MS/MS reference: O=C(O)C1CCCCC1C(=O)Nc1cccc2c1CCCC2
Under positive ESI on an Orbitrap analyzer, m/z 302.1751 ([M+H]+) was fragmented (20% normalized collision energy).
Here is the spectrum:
strong (>30%): 148.1120 [C10H14N+] 284.1650 [C18H22NO2+]
medium (5-30%): 155.0702 [C8H11O3+] 256.1699 [C17H22NO+] 302.1748 [C18H24NO3+]
weak (<5%): 109.0647 [C7H9O+] 127.0752 [C7H11O2+] 174.0914 [C11H12NO+]
